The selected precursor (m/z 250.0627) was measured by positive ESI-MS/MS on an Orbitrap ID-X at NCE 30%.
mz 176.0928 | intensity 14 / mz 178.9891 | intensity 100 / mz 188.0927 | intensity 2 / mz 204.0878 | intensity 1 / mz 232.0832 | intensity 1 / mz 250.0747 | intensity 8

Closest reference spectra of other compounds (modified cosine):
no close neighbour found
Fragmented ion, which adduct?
[M+H-H2O]+
Formula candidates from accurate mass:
C11H16ClF2NS (-0.1 ppm), C12H14NO4P (-0.2 ppm), C13H14ClNO3 (-0.9 ppm), C14H9F4N (-4.2 ppm), C6H11ClFN7O2 (+4.9 ppm); 16 CHNOPSFCl formulas within 5 ppm
So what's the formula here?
C13H14ClNO3
Note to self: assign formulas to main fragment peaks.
178.9891 C9H4ClO2+
Groups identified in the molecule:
amide, alcohol, benzene ring, furan, aryl chloride
Translate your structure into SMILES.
CC(C)(O)CNC(=O)c1ccc(Cl)c2occc12
